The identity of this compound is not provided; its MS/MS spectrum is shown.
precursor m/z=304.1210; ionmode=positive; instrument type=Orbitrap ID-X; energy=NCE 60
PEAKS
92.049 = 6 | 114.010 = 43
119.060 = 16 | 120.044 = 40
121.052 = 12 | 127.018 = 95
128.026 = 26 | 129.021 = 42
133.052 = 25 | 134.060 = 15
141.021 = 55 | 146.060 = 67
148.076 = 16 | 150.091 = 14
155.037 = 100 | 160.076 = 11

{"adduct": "[M+H]+", "formula": "C16H18ClN3O", "smiles": "COc1ccccc1N1CCN(c2ccncc2Cl)CC1"}
